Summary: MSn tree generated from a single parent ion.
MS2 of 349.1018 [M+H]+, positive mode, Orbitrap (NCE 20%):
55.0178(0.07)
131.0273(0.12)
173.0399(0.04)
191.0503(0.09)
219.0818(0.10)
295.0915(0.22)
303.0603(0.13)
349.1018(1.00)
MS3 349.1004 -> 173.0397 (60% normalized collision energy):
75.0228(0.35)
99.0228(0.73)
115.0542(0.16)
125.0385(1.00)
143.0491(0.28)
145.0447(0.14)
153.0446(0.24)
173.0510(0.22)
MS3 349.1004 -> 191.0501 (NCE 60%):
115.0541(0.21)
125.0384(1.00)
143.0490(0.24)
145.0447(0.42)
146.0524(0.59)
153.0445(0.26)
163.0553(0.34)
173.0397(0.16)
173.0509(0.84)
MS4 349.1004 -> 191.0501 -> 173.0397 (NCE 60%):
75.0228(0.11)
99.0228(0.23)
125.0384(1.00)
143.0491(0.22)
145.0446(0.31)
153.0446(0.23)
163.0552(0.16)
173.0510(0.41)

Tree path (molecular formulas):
C17H18FN2O3S+ -(C6H12N2O2S)-> C11H6FO+
C17H18FN2O3S+ -(C6H10N2OS)-> C11H8FO2+ -(H2O)-> C11H6FO+
Question: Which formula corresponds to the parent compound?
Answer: C17H17FN2O3S
Question: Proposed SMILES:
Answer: CCOC(=O)C1=C(C)N=C2SCCC(=O)N2C1c1cccc(F)c1
